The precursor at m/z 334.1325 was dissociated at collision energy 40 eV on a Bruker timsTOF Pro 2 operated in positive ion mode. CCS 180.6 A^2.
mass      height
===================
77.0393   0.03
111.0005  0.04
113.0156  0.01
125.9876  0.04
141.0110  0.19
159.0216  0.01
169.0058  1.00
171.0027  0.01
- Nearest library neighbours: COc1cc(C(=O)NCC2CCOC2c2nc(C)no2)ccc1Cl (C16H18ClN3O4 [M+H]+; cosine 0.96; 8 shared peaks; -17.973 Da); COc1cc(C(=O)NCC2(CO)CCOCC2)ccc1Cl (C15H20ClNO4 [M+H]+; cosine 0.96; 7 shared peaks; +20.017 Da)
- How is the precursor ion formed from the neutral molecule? [M+H]+
- Candidate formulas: C12H17F2N5O4 (+1.1 ppm), C17H20ClN3O2 (+2.5 ppm), C15H16FN5O3 (+4.5 ppm); 59 CHNOPSFCl formulas within 10 ppm
- What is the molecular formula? C17H20ClN3O2
- Identify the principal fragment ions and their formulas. 169.0058 C8H6ClO2+; 141.0110 C7H6ClO+; 111.0005 C6H4Cl+
- Structure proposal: COc1cc(C(=O)N2CCC(Cc3ncc[nH]3)CC2)ccc1Cl
